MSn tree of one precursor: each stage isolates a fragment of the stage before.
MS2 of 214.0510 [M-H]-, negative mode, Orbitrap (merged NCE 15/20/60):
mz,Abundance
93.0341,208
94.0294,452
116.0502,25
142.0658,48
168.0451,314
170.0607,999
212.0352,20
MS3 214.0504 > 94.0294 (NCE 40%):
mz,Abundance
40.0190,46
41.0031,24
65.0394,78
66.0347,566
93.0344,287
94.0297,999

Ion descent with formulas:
C12H8NO3- -(C7H4O2)-> C5H4NO-
- Which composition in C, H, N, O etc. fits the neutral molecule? C12H9NO3
- Which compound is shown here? 3-phenoxypyridine-4-carboxylic acid
- Structure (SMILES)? O=C(O)c1ccncc1Oc1ccccc1
